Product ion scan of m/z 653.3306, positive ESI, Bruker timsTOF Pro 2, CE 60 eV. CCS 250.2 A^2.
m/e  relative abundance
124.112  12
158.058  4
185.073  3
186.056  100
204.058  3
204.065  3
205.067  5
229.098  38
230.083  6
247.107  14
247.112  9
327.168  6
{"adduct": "[2M+H]+", "formula": "C19H22N2O3", "rdbe": "10", "smiles": "Cc1nc(C(=O)N2CCOC3(CCCC3)C2)c(-c2ccccc2)o1", "name": "9-(2-methyl-5-phenyl-1,3-oxazole-4-carbonyl)-6-oxa-9-azaspiro[4.5]decane"}
